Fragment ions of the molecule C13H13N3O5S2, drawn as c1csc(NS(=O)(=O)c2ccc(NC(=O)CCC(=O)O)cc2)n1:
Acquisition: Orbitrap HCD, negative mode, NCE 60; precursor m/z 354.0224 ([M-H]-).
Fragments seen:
55.018=0.04|57.975=0.04|63.962=0.03|65.014=0.11|70.983=0.03|91.042=0.36|92.050=0.59|97.994=1.00|99.008=0.13|107.037=0.66|146.061=0.02|147.069=0.03|148.076=0.13|155.004=0.20|156.012=0.10
